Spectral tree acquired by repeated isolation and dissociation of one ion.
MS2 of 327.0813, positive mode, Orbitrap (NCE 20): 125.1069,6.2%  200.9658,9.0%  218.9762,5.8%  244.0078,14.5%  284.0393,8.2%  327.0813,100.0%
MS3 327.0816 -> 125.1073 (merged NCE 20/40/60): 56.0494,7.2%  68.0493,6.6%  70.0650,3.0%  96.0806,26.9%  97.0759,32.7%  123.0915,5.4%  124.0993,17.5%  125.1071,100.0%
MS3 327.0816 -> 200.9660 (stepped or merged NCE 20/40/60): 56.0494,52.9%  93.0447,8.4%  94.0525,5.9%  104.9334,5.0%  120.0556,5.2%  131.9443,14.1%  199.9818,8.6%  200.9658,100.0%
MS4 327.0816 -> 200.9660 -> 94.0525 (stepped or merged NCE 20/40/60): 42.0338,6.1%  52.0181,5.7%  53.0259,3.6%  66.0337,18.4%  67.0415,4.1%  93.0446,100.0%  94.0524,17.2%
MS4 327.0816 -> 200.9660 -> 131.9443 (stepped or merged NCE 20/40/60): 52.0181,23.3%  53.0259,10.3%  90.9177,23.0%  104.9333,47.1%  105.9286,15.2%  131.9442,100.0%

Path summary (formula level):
C13H20BrN4O+ -(C6H7BrN2O)-> C7H13N2+
C13H20BrN4O+ -(C7H14N2)-> C6H6BrN2O+ -(CBrO)-> C5H6N2+
Q: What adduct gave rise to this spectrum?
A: [M+H]+
Q: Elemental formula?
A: C13H19BrN4O
Q: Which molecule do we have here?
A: 2-[(4-bromo-1,5-dimethyl-1H-pyrazol-3-yl)carbonyl]octahydropyrrolo[1,2-a]pyrazine
Q: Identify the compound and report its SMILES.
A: Cc1c(Br)c(C(=O)N2CCN3CCCC3C2)nn1C
